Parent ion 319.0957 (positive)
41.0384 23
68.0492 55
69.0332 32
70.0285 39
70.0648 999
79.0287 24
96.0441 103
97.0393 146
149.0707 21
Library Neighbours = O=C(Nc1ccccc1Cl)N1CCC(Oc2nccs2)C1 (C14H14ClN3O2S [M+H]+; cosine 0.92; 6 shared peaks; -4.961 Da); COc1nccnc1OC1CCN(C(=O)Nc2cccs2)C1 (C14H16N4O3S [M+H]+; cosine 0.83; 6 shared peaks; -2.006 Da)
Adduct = [M+H]+
Candidate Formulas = C15H15ClN4O2 (+0.2 ppm), C21H15FS (+1.8 ppm), C9H16F2N2O8 (+3.0 ppm), C14H19ClO6 (+4.4 ppm); 36 CHNOPSFCl formulas within 5 ppm
Formula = C15H15ClN4O2
Precursor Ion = C15H16ClN4O2+
Smiles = O=C(Nc1ccc(Cl)cc1)N1CCC(Oc2ccncn2)C1
Name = N-(4-chlorophenyl)-3-(pyrimidin-4-yloxy)pyrrolidine-1-carboxamide
Instrument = Orbitrap ID-X
Collision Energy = NCE 60%
